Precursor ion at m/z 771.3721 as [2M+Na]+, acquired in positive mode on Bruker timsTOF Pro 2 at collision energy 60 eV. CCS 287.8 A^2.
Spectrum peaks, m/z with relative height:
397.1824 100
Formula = C20H24F2N4O
Rdbe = 10
